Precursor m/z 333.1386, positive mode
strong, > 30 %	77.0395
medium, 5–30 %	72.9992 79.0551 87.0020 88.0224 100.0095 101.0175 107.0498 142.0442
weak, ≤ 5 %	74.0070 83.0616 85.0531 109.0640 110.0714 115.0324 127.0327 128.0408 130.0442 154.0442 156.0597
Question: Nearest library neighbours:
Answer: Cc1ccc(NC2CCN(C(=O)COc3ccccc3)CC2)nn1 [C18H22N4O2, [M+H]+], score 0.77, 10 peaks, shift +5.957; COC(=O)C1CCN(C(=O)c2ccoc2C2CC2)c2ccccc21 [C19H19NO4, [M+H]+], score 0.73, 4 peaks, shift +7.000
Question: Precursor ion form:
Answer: [M+H]+
Question: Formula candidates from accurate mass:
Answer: C16H20N4O2S (+1.9 ppm), C13H27ClFO4P (-1.9 ppm), C23H21Cl (-5.6 ppm), C9H20F3N6O2P (-7.3 ppm); 65 CHNOPSFCl formulas within 10 ppm
Question: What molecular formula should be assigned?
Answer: C16H20N4O2S
Question: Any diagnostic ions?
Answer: 77.0395 = phenyl
Question: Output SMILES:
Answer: CCc1nsc(N2CCN(C(=O)COc3ccccc3)CC2)n1
Question: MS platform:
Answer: Bruker timsTOF Pro 2
Question: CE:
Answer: 60 eV
Question: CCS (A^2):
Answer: 172.4
